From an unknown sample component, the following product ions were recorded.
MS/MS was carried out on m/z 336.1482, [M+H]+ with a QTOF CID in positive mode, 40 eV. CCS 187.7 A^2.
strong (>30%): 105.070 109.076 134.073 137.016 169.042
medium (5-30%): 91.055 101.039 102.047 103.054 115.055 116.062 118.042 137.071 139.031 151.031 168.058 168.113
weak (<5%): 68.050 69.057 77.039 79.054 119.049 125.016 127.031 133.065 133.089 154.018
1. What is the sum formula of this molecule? C17H22ClN3O2
2. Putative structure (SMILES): c1cc(C(COC)N(C)C(=O)Cc2c(C)n[nH]c2C)ccc1Cl
3. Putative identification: N-[1-(4-chlorophenyl)-2-methoxyethyl]-2-(3,5-dimethyl-1H-pyrazol-4-yl)-N-methylacetamide
